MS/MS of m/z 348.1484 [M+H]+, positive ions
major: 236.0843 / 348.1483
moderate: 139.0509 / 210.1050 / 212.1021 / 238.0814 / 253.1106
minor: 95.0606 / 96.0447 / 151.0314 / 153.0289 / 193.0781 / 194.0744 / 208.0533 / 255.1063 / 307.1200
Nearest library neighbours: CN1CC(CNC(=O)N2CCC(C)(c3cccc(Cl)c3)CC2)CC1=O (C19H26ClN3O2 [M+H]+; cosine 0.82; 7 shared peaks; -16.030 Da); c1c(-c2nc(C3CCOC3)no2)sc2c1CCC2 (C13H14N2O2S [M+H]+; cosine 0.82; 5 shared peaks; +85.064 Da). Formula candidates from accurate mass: C15H25NO6S (+2.5 ppm), C18H22ClN3O2 (+3.1 ppm), C19H25NOS2 (+9.7 ppm), C18H19F2N3O2 (-9.8 ppm), C12H27ClFN3O3S (-9.9 ppm); 65 CHNOPSFCl formulas within 10 ppm. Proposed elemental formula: C18H22ClN3O2. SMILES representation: Cc1cc(CNC(=O)N2CCC(C)(c3ccc(Cl)cc3)CC2)on1. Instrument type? Bruker timsTOF Pro 2. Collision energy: 20 eV. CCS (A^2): 183.7.
